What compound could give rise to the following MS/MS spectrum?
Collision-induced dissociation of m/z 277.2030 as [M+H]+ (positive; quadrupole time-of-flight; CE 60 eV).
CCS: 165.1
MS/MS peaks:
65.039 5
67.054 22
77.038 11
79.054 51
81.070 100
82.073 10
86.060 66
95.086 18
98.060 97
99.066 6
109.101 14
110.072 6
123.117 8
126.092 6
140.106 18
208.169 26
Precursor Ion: C15H25N4O+
Fragments: 208.169 C13H22NO+, 140.106 C8H14NO+, 98.060 C5H8NO+, 95.086 C7H11+, 86.060 C4H8NO+, 81.070 C6H9+, 79.054 C6H7+, 67.054 C5H7+
Formula: C15H24N4O
Rdbe: 6
Groups: amide, pyrrolidine
Smiles: CC1(C)CN(C(=O)CCCn2cncn2)C2CCCC21
Name: rac-1-[(3aR,6aR)-3,3-dimethyl-octahydrocyclopenta[b]pyrrol-1-yl]-4-(1H-1,2,4-triazol-1-yl)butan-1-one
